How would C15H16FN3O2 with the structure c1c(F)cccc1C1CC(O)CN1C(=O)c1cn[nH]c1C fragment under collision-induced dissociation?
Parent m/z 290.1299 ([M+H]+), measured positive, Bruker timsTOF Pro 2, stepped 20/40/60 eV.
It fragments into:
82.029 → 3 C4H4NO+
109.040 → 100
146.053 → 3 C10H7F+
147.062 → 6 C10H8F+
164.088 → 7 C10H11FN+
182.098 → 4 C10H13FNO+
290.130 → 60 C15H17FN3O2+
